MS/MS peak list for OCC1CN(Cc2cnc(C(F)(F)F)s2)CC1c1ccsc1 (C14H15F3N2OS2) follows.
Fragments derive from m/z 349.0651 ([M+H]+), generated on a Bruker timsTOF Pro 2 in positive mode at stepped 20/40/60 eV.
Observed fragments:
• (97.0113; 51)
• (115.9969; 213)
• (135.0266; 41)
• (137.0425; 25)
• (164.0538; 37)
• (165.9938; 1000)
• (182.0642; 65)
• (195.0202; 110)
• (331.0554; 23)
• (349.0655; 853)
